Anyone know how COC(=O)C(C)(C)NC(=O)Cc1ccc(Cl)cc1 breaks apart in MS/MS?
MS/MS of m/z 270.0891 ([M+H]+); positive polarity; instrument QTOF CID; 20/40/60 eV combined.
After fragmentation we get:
89.039 10
90.047 4
99.000 7
118.087 34
125.016 100
210.069 17
238.064 2
